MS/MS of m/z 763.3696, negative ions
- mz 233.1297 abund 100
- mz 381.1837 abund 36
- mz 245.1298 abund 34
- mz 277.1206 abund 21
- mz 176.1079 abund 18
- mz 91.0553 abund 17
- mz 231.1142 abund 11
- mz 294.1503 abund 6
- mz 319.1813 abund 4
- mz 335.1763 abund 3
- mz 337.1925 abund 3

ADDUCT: [2M-H]-
NEUTRAL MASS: 382.1893
FORMULA: C22H26N2O4
RDBE: 11
SMILES: O=C(O)CN(CCc1ccccc1)C(=O)c1ccc(CN2CCOCC2)cc1
INSTRUMENT: Bruker timsTOF Pro 2
COLLISION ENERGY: 60 eV
CCS: 283.2
